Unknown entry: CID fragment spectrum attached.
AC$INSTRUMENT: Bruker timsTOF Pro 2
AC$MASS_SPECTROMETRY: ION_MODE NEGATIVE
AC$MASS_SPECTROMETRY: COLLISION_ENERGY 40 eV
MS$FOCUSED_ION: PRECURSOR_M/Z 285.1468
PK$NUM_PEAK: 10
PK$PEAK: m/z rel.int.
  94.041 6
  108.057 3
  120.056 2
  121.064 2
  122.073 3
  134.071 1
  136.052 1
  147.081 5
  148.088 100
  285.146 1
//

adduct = [M-H]-
formula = C14H18N6O
smiles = c1cnc(NCC2CCC(c3nc(C4CC4)n[nH]3)O2)nc1
